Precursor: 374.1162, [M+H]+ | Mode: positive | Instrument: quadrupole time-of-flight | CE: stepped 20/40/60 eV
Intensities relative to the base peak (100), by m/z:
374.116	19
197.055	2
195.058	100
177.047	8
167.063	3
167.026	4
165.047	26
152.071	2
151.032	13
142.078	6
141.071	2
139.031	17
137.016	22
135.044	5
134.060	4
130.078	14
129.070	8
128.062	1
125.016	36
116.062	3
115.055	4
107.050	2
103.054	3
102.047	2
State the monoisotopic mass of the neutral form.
373.1081
Formula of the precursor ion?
C20H21ClNO4+
Which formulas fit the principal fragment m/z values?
195.058 C11H12ClO+, 165.047 C10H10Cl+, 125.016 C7H6Cl+
Fragment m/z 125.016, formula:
C7H6Cl+
Proposed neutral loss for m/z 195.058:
C9H9NO3
Are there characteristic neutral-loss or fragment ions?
125.016 = chlorobenzyl
Formula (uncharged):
C20H20ClNO4
Degrees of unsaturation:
11
Detected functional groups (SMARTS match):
carboxylic acid; amide; benzene ring; aryl chloride
Assigned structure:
O=C(O)c1ccc(CNC(=O)C2(c3ccc(Cl)cc3)CCOCC2)cc1
Library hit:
4-({[4-(4-chlorophenyl)oxan-4-yl]formamido}methyl)benzoic acid
